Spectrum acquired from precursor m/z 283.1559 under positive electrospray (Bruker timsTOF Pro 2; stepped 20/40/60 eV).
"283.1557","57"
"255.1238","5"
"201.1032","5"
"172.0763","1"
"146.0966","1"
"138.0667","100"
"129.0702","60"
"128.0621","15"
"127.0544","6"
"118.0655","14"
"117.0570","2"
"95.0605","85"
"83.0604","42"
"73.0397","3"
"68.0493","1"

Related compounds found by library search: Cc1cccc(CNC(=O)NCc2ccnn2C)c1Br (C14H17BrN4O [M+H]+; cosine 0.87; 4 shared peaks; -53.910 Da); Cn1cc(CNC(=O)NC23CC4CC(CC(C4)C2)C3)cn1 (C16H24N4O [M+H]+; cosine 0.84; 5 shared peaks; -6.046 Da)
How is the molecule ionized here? [M+H]+
Candidate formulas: C16H18N4O (+2.0 ppm), C11H18F4N4 (+6.6 ppm), C11H24FN2O3P (-7.9 ppm); 19 CHNOPSFCl formulas within 10 ppm
Best-fit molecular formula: C16H18N4O
Best-matching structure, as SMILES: Cn1cc(CNC(=O)N2C3CCC2c2ccccc23)cn1
